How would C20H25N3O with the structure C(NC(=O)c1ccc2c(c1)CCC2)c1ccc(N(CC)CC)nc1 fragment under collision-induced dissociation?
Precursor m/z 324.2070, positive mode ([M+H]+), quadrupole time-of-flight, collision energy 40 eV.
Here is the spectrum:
107.061;0.146[C6H7N2+]  123.093;0.070[C7H11N2+]  135.092;1.000[C8H11N2+]  145.065;0.511[C10H9O+]  163.124;0.984[C10H15N2+]  280.145;0.285[C17H18N3O+]  296.176;0.216[C18H22N3O+]  324.206;0.289[C20H26N3O+]
Ion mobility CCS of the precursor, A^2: 191.7
